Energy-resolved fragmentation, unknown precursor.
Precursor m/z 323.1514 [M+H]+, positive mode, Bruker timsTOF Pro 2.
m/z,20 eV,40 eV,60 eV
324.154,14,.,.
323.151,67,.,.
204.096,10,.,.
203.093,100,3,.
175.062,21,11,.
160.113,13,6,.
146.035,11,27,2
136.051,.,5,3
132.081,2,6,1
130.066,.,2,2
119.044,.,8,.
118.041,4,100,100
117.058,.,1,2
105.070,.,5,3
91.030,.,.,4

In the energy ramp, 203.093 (C10H11N4O+) starts as the base peak and 118.041 (C6H4N3+) ends as it.
Note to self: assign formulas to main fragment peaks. 203.093 C10H11N4O+; 175.062 C8H7N4O+; 160.113 C11H14N+; 146.035 C7H4N3O+; 118.041 C6H4N3+. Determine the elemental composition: C18H18N4O2. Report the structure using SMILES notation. n1c(C(=O)N2CCCOC(c3ccccc3)C2)ccc2nc[nH]c12.
